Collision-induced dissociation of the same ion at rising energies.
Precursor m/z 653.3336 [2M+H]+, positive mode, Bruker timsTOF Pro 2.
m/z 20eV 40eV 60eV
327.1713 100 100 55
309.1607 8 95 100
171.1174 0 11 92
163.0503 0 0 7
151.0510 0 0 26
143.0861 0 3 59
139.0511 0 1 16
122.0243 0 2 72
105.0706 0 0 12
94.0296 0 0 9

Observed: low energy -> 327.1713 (C19H23N2O3+) base peak; high energy -> 309.1607 (C19H21N2O2+) base peak.
Best-fit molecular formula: C19H22N2O3
Write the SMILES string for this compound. C1(O)(Cc2cccc(C)c2)CCN(C(=O)c2cc[nH]c(=O)c2)CC1
